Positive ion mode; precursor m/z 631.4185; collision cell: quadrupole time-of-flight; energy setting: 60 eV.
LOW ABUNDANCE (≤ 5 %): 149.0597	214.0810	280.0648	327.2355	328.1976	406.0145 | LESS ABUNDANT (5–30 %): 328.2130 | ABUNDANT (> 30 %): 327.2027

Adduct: [2M+Na]+
Formula: C18H28N2O2
Groups: phenol, urea, benzene ring, long alkyl chain
Smiles: CC(CCc1ccc(O)cc1)NC(=O)N1CCCCCCC1
Name: N-[4-(4-hydroxyphenyl)butan-2-yl]azocane-1-carboxamide
